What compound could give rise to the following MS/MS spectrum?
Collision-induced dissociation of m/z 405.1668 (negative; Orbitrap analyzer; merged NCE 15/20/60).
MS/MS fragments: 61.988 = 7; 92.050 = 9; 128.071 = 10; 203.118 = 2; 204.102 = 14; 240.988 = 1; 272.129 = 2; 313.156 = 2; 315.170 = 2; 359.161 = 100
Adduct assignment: [M+HCOO]-. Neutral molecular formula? C19H24N2O5. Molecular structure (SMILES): O=C(O)C1CCN(C(=O)c2ccc(NC(=O)C3CCCOC3)cc2)CC1.
